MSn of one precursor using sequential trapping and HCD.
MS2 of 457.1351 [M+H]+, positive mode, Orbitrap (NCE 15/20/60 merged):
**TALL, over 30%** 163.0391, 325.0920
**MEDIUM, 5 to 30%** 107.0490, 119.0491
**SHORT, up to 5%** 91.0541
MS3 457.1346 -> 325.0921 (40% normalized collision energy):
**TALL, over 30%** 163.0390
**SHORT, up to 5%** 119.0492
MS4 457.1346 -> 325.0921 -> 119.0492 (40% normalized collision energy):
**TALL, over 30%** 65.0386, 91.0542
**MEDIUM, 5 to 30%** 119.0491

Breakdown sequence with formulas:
C20H25O12+ -(C5H8O4)-> C15H17O8+ -(C7H10O7)-> C8H7O+
FORMULA: C20H24O12
NP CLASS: Shikimates and Phenylpropanoids; Coumarins
NAME: apiosylskimmin
SMILES: c1cc(OC2OC(COC3OCC(O)(CO)C3O)C(O)C(O)C2O)cc2oc(=O)ccc12
